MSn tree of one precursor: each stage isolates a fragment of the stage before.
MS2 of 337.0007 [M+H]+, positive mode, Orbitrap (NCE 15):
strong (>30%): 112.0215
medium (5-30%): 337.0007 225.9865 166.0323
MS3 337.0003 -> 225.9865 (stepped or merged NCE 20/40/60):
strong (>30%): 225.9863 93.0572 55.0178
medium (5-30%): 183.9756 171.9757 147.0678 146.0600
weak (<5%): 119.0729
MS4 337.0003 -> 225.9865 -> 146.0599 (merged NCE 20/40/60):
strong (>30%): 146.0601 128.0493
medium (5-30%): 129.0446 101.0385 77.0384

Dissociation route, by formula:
C14H14BrN2OS+ -(C5H5NS)-> C9H9BrNO+ -(BrH)-> C9H8NO+
{"formula": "C14H13BrN2OS", "smiles": "O=C(CCSc1ccccn1)Nc1ccc(Br)cc1", "name": "N-(4-bromophenyl)-3-(2-pyridinylsulfanyl)propanamide"}
